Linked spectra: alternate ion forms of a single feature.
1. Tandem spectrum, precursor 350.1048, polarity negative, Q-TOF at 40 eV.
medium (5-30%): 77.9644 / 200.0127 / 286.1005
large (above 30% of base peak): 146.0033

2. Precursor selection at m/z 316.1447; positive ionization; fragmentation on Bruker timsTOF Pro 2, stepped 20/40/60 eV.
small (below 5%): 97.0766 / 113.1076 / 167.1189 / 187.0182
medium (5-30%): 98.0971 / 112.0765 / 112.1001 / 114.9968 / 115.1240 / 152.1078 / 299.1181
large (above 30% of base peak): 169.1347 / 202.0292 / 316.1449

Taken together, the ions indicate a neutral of 315.1354 from 350.1048 as [M+Cl]-, 315.1374 from 316.1447 as [M+H]+.
What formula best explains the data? C12H21N5O3S. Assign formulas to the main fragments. from the [M+Cl]- precursor, 146.0033 C3H4N3O2S-, 77.9644 NO2S-. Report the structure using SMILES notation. CC1CN(C(=O)CCn2cc(S(N)(=O)=O)cn2)CC(C)N1. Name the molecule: 1-[3-(3,5-dimethylpiperazin-1-yl)-3-oxopropyl]-1H-pyrazole-4-sulfonamide.
